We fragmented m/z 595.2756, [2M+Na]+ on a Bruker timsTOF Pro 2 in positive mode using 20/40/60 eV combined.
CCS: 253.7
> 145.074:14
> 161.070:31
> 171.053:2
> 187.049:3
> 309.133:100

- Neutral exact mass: 286.1430
- MolecularFormula: C15H18N4O2
- Give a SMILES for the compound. n1ccccc1C(C)NC(=O)Nc1nc(C)ccc1OC
- Library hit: 3-(3-methoxy-6-methylpyridin-2-yl)-1-[1-(pyridin-2-yl)ethyl]urea
